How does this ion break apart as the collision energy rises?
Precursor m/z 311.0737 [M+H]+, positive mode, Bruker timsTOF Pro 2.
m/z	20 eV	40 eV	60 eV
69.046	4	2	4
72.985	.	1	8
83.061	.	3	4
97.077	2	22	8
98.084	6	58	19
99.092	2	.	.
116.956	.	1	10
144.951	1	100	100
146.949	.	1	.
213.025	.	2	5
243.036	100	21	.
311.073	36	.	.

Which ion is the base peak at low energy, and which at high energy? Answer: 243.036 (C10H12ClN2OS+) and 144.951 (C5H2ClOS+), respectively.
FORMULA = C13H15ClN4OS
SMILES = CN1CCN(C(=O)c2ccc(Cl)s2)CC1c1ncc[nH]1
